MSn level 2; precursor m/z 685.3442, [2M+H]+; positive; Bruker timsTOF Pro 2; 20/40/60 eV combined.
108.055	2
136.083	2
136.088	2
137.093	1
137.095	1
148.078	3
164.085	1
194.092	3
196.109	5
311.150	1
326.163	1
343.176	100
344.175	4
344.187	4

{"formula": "C18H22N4O3", "smiles": "COC(=O)C1CCc2nnc(C(=O)Nc3ccc(C)c(C)c3)n2CC1"}
